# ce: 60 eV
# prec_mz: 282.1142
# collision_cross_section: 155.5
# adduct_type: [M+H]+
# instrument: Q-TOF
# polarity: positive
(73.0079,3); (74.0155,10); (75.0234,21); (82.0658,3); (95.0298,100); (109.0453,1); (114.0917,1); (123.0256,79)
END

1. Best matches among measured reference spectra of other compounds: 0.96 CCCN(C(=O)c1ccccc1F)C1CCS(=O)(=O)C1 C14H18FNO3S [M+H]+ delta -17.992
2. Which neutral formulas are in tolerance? C14H16FNO4 (+2.1 ppm), C10H15N7OS (+3.7 ppm), C12H16ClN5O (+9.2 ppm); 26 CHNOPSFCl formulas within 10 ppm
3. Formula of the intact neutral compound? C14H16FNO4
4. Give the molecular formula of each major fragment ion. 123.0256 C7H4FO+; 95.0298 C6H4F+; 75.0234 C6H3+; 74.0155 C6H2+
5. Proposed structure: c1cccc(C(=O)N2CCCC2(COC)C(=O)O)c1F
